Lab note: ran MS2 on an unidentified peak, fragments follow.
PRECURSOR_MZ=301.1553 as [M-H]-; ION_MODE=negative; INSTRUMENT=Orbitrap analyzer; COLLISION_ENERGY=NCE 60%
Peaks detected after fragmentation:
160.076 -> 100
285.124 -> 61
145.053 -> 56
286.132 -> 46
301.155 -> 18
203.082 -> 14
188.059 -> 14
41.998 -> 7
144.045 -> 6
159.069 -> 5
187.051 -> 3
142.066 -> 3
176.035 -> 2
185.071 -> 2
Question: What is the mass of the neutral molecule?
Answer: 302.1630
Question: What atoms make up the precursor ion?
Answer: C17H21N2O3-
Question: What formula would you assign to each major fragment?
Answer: 286.132 C16H18N2O3-, 285.124 C16H17N2O3-, 203.082 C11H11N2O2-, 188.059 C10H8N2O2-, 160.076 C10H10NO-, 145.053 C9H7NO-, 144.045 C9H6NO-, 41.998 CNO-
Question: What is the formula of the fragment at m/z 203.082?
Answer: C11H11N2O2-
Question: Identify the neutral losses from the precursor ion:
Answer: CH3 (a methyl radical) to 286.132
Question: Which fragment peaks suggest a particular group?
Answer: 41.998 = cyanate
Question: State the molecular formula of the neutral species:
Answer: C17H22N2O3
Question: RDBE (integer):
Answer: 8
Question: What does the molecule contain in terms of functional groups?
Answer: amide; lactam; alcohol; benzene ring
Question: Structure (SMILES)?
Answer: C1(C)(C)C(=O)Nc2ccc(C(=O)NC3CCC(O)CC3)cc21
